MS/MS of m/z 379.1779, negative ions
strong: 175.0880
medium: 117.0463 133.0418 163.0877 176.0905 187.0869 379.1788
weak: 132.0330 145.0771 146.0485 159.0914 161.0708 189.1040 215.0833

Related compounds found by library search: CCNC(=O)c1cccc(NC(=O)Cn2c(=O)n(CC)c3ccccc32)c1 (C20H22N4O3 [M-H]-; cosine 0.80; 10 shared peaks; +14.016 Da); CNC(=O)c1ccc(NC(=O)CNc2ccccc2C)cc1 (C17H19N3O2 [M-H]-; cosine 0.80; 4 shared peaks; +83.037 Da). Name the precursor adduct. [M-H]-. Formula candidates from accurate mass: C21H24N4O3 (+0.9 ppm), C14H30ClN6O2P (-1.2 ppm), C19H29N2O4P (-3.5 ppm), C15H26F2N4O5 (-5.1 ppm), C11H25ClF4N8 (+6.6 ppm); 68 CHNOPSFCl formulas within 10 ppm. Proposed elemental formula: C21H24N4O3. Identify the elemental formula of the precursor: C21H23N4O3-. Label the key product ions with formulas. 175.0880 C10H11N2O-, 163.0877 C9H11N2O-, 117.0463 C7H5N2-. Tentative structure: CCCn1c(=O)n(CC(=O)Nc2cccc(C(=O)N(C)C)c2)c2ccccc21. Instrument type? Bruker timsTOF Pro 2. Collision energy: 40 eV. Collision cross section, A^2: 198.9.
